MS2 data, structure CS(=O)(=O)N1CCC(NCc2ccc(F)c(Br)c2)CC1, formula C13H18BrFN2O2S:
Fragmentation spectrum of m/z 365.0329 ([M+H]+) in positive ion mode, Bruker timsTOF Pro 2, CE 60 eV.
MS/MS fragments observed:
msms = [
    (84.0808, 4),
    (107.0290, 13),
    (108.0371, 39),
    (186.9552, 100)
]
CCS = 173.1
